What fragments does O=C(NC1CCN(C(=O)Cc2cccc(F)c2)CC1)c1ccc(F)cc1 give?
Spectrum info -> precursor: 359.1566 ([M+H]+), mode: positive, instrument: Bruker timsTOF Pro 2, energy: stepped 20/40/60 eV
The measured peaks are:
Mass  Intensity
75.024  3
84.081  12
95.029  24
109.045  25
123.025  100
220.115  6
223.125  17
359.157  75
CCS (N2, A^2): 184.3
